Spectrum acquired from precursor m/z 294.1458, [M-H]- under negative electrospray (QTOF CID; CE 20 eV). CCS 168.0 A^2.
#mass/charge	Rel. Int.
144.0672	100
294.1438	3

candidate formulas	C12H23F2N3OS (+0.3 ppm), C14H21N3O4 (-0.4 ppm), C11H22FN3O5 (-4.3 ppm), C14H21F4NO (-9.7 ppm); 20 CHNOPSFCl formulas within 10 ppm
formula	C14H21N3O4
fragments	144.0672 C6H10NO3-
groups	carboxylic acid; amide; morpholine; pyrazole
smiles	n1c(C)c(CC(=O)N2CCOCC2CC(=O)O)c(C)n1C
name	2-{4-[2-(1,3,5-trimethyl-1H-pyrazol-4-yl)acetyl]morpholin-3-yl}acetic acid
